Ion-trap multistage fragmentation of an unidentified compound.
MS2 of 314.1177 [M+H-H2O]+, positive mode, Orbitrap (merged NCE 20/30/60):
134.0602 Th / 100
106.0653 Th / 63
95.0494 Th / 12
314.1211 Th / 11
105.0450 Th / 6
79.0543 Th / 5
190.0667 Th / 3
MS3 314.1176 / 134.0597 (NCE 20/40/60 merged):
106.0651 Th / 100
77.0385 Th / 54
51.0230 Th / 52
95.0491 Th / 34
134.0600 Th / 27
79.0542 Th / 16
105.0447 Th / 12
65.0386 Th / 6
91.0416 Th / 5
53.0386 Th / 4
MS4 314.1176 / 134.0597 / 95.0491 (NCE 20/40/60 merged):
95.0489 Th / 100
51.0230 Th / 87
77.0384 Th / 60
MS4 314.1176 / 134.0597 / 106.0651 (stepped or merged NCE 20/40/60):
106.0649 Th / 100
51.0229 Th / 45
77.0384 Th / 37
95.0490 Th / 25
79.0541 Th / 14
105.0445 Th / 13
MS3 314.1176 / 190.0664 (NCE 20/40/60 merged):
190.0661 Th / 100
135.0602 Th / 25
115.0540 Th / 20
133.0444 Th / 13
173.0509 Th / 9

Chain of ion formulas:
C21H16NO2+, minus C13H8O gives C8H8NO+, minus C2HN gives C6H7O+
C21H16NO2+, minus C13H8O gives C8H8NO+, minus CO gives C7H8N+
C21H16NO2+, minus C7H8O2 gives C14H8N+
Q: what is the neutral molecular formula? C21H17NO3. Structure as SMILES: CN(C(=O)c1ccccc1-c1ccccc1C(=O)O)c1ccccc1.
